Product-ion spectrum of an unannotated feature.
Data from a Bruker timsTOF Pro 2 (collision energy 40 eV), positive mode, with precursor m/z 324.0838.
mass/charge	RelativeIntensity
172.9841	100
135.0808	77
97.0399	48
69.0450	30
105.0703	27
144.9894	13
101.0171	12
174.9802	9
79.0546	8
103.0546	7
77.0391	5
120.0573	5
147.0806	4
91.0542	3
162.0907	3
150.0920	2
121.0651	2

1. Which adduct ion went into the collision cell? [M+H]+
2. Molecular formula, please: C14H17N3O2S2
3. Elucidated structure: COc1ccc(CCNC(=O)CSc2nnc(C)s2)cc1
